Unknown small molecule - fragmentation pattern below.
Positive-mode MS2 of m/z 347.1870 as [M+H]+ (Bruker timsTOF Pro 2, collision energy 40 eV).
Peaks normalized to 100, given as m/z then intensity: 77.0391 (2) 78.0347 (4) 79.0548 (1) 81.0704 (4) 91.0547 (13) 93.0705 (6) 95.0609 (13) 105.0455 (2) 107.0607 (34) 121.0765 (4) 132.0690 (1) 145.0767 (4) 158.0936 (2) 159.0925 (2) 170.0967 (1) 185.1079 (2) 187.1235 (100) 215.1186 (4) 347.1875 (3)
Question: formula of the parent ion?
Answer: C21H23N4O+
Question: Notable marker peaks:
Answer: 91.0547 = benzyl/tropylium
Question: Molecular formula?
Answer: C21H22N4O
Question: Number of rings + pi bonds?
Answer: 13
Question: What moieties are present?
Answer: aniline nitrogen, benzene ring, pyridine, pyrrolidine
Question: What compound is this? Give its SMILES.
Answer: c1ccc(Cc2noc(C34CCCC3CN(c3ccccn3)C4)n2)cc1
Question: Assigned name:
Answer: 2-[(3aS,6aS)-3a-(3-benzyl-1,2,4-oxadiazol-5-yl)-octahydrocyclopenta[c]pyrrol-2-yl]pyridine
